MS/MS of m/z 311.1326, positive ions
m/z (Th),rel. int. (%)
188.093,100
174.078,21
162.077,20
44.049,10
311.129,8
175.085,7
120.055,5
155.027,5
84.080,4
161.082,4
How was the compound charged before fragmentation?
[M+H]+
Molecular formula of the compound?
C17H18N4S
Compound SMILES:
C1CN(c2cccc(C)c2)CCN1c1ncnc2ccsc12
MS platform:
Orbitrap ID-X
Which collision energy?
45% (normalized)
